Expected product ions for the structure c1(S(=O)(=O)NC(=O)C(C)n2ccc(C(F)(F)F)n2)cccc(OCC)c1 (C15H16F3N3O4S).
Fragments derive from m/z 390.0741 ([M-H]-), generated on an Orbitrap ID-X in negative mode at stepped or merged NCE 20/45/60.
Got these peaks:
- +++ (above 30% of base peak): 135.017 [C4H2F3N2-] 197.987 [C7H4NO4S-] 390.074 [C15H15F3N3O4S-]
- ++ (5-30%): 41.998 [CNO-] 63.962 [O2S-] 108.021 134.024 137.061 170.999 [C6H5NO3S-] 185.028 [C8H9O3S-] 200.039 [C8H10NO3S-] 254.050 [C11H12NO4S-] 361.037
- + (below 5%): 78.985 106.029 150.019
